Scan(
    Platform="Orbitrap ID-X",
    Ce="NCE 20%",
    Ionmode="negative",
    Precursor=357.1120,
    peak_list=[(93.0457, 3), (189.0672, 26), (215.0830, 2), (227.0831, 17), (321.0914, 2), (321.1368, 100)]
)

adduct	[M+Cl]-
formula	C18H18N4O2
precursor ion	C18H18ClN4O2-
fragments	321.1368 C18H17N4O2-, 227.0831 C13H11N2O2-, 189.0672 C10H9N2O2-, 93.0457 C5H5N2-
smiles	COc1ccc2cc(C(=O)NC3CN(c4ccccn4)C3)[nH]c2c1
name	6-methoxy-N-[1-(pyridin-2-yl)azetidin-3-yl]-1H-indole-2-carboxamide
